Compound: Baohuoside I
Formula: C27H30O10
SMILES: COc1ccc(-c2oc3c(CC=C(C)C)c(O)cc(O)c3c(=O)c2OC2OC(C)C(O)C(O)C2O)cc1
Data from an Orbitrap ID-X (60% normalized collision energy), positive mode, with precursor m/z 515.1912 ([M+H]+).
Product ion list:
57.0332 (0.09) C3H5O+ / 71.0487 (0.41) C4H7O+ / 85.0279 (0.33) C4H5O2+ / 135.0436 (0.06) / 187.0750 (0.03) / 243.0650 (0.05) C14H11O4+ / 313.0707 (1.00) C17H13O6+
